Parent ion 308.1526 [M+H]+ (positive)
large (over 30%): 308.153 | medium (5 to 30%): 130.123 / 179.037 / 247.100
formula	C16H22ClN3O
fragments	247.100 C14H16ClN2+, 179.037 C9H8ClN2+, 130.123 C7H16NO+
smiles	CC(CCCNCCO)Nc1ccnc2cc(Cl)ccc12
name	Cletoquine
instrument	Orbitrap ID-X
collision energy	20% (normalized)
